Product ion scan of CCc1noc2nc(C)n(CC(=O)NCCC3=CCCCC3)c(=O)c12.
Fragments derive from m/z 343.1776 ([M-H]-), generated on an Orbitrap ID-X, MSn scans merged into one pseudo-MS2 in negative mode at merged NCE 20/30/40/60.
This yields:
#ProductMz;int %
41.998;17
65.998;24
97.041;18
121.028;10
150.067;15
178.062;30
192.077;100
343.176;83
